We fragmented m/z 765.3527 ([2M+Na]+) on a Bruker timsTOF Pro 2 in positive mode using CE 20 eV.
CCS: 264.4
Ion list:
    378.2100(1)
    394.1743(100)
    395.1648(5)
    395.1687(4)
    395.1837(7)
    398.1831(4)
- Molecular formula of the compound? C18H24F3N3O2
